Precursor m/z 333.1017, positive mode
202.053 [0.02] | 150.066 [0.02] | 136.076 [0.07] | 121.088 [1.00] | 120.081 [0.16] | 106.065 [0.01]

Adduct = [M+H]+
Formula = C15H16N4O3S
Fragments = 121.088 C8H11N+; 120.081 C8H10N+
Rdbe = 10
Smiles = Cc1ccc(NS(=O)(=O)c2cc3c(=O)n(C)ncn3c2)cc1C
Name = N-(3,4-DIMETHYLPHENYL)-2-METHYL-1-OXO-1H,2H-PYRROLO[1,2-D][1,2,4]TRIAZINE-7-SULFONAMIDE
Instrument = Orbitrap ID-X
Collision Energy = NCE 30%
